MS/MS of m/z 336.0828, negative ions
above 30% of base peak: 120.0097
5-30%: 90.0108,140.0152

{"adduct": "[M-H]-", "candidate_formulas": "C15H16FN3O3S (+1.3 ppm), C10H19F4N3OS2 (-1.5 ppm), C20H13F2NO2 (-4.0 ppm); 82 CHNOPSFCl formulas within 10 ppm", "formula": "C15H16FN3O3S", "precursor_ion": "C15H15FN3O3S-", "fragments": "140.0152 C6H3FNO2-", "groups": "amide, nitro, benzene ring, thiazole, aryl fluoride", "smiles": "CCc1nc(CCNC(=O)c2ccc([N+](=O)[O-])cc2F)sc1C", "instrument": "Bruker timsTOF Pro 2", "collision_energy": "60 eV", "ccs": "182.3"}
